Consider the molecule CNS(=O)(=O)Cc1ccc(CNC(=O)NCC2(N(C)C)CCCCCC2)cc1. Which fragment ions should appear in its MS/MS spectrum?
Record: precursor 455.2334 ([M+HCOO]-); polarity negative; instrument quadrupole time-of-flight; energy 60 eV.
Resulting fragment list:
mz_array = [63.9622, 64.9697, 92.9883, 93.9965, 118.0668, 132.0821];
intensity_array = [2, 3, 8, 28, 100, 5];
annotation = ["O2S-", "HO2S-", "CH3NO2S-", "CH4NO2S-", "C8H8N-", "C9H10N-"]
Ion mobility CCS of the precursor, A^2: 206.9
